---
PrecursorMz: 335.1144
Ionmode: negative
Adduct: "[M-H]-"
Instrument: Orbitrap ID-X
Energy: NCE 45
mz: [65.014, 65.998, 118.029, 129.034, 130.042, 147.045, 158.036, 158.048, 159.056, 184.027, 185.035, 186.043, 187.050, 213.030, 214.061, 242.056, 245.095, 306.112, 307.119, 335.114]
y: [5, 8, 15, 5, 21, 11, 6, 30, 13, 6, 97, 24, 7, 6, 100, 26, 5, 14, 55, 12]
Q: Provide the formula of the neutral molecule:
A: C18H16N4O3
Q: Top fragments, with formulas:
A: 307.119 C17H15N4O2-; 214.061 C11H8N3O2-; 185.035 C10H5N2O2-
Q: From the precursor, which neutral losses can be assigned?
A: CO (carbon monoxide) to 307.119
Q: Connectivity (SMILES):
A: CN(Cc1ccncc1)C(=O)c1cn[nH]c1-c1ccc2c(c1)OCO2
